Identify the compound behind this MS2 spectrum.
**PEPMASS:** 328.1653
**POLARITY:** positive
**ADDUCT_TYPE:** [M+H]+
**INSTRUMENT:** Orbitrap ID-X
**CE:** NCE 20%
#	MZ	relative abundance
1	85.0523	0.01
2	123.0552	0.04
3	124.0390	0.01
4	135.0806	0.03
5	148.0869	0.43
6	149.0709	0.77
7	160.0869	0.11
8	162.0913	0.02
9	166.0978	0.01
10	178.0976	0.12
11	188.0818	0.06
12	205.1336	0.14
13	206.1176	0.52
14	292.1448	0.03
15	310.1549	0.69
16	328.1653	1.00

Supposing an [M+H]+ ion, M works out to 328.1653 - 1.0073 = 327.1580 Da.
Entry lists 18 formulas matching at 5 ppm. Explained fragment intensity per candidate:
C18H21N3O3 -0.8 ppm, 99%
C12H22N7O2P +2.3 ppm, 76%
C11H21N9OS -2.9 ppm, 77%
C11H18FN9O2 +3.9 ppm, 76%
C15H22FN3O4 -4.3 ppm, 74%
Checked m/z 205.1336 again - fits C12H17N2O+ under C18H21N3O3, nothing fits under C11H21N9OS.
Highest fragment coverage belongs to C18H21N3O3, which deviates by -0.8 ppm and has RDBE 10.
Assign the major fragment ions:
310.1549 C18H20N3O2+, loss of water (H2O)
206.1176 C12H16NO2+, loss of C6H6N2O
205.1336 C12H17N2O+, loss of C6H5NO2
178.0976 C9H12N3O+, loss of C9H10O2
160.0869 C9H10N3+, loss of C9H12O3
149.0709 C8H9N2O+, loss of C10H13NO2
148.0869 C8H10N3+, loss of C10H12O3
The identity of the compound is Cc1ccc(OCC(=O)NCCNC(=O)c2ccccn2)cc1C, formula C18H21N3O3.
